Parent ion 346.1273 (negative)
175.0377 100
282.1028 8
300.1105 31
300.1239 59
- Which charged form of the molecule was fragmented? [M+HCOO]-
- Formulas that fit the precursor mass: C11H24ClNO6 (-0.4 ppm), C15H18F3NO2 (+0.4 ppm), C12H25ClFNO2S (+4.1 ppm), C12H19N3O6 (+5.7 ppm); 32 CHNOPSFCl formulas within 10 ppm
- Which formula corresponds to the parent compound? C15H18F3NO2
- Annotate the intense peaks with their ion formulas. 300.1239 C15H17F3NO2-; 175.0377 C8H6F3O-
- Observed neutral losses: CH2O2 (formic acid from the adduct) to 300.1239
- Structure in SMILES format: Cc1cc(C(F)(F)F)ccc1OCC(=O)NCC1CCC1
- Which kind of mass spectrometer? Bruker timsTOF Pro 2
- CE: 20 eV
- CCS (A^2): 190.6
